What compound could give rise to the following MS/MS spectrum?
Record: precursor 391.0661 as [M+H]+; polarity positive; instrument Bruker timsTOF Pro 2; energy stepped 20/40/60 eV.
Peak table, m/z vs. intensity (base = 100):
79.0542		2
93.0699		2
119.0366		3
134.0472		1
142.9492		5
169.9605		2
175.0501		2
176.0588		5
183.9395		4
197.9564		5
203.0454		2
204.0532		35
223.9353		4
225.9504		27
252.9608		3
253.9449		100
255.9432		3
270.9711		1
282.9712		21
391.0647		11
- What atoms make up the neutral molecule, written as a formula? C18H19BrN2O3
- Annotated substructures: amide; lactam; benzene ring; aryl bromide
- What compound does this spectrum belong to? 6-bromo-7-(2,3-dicyclopropylazetidine-1-carbonyl)-3,4-dihydro-2H-1,4-benzoxazin-3-one
- Top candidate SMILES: O=C1COc2cc(C(=O)N3CC(C4CC4)C3C3CC3)c(Br)cc2N1
